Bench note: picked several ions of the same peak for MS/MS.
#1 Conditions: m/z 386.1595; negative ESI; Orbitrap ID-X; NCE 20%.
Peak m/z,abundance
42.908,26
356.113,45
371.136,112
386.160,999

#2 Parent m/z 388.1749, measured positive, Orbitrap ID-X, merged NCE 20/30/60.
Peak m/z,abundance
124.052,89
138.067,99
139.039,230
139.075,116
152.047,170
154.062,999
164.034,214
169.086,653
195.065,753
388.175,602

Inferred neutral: 387.1668 from 386.1595 as [M-H]-; 387.1676 from 388.1749 as [M+H]+
{"formula": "C21H25NO6", "fragments": "from the [M+H]+ precursor, 195.065 C10H11O4+, 169.086 C9H13O3+, 164.034 C8H6NO3+, 154.062 C8H10O3+, 152.047 C8H8O3+", "smiles": "O(C)c1c(OC)cc(C(=O)Nc2ccc(C(=O)OCC(C)C)cc2)cc1OC"}
